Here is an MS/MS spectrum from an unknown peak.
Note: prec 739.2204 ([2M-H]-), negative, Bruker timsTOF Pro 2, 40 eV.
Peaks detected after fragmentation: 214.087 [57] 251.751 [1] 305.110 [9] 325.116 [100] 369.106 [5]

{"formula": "C17H17F3N2O4", "smiles": "O=C(O)C1CN(C(=O)C2CC(=O)N(CC(F)(F)F)C2)Cc2ccccc21", "name": "2-[5-oxo-1-(2,2,2-trifluoroethyl)pyrrolidine-3-carbonyl]-1,2,3,4-tetrahydroisoquinoline-4-carboxylic acid"}
